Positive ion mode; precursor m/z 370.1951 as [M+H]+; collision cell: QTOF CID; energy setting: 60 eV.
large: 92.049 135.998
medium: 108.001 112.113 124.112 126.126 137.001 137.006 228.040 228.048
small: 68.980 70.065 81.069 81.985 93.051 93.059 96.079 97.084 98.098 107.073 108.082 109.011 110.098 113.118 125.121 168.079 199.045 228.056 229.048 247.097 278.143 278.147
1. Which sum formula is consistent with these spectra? C21H27N3OS
2. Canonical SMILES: CN1CCC(C)(CNC(=O)c2ccc(SCc3cccnc3)cc2)CC1
